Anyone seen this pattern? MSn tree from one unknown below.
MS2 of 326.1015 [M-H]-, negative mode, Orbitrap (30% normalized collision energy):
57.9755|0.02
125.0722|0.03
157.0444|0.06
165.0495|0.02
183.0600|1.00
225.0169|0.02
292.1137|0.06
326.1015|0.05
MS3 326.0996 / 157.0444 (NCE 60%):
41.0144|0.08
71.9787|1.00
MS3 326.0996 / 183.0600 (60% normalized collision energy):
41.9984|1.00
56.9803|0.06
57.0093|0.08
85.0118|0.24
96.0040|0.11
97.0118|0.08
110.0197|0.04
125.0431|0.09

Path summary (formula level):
C14H20N3O2S2-, minus C8H11NOS gives C6H9N2OS-
C14H20N3O2S2-, minus C6H9NOS gives C8H11N2OS-
{"formula": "C14H21N3O2S2", "smiles": "CCc1c(C(=O)NNC(=S)NCC2CCCO2)csc1C"}
